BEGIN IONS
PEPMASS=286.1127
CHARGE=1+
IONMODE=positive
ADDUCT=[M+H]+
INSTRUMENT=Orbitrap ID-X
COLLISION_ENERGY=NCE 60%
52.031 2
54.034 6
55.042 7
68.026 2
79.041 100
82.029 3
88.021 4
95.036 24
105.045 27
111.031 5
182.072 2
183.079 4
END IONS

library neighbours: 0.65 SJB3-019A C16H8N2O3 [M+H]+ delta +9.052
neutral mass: 285.1048
formula: C14H15N5S
fragments: 183.079 C11H9N3+, 105.045 C6H5N2+, 88.021 C3H6NS+, 79.041 C5H5N+
class: Pyridines and derivatives
smiles: CN(C)C(=S)NN=C(c1ccccn1)c1ccccn1
name: Dp44mT
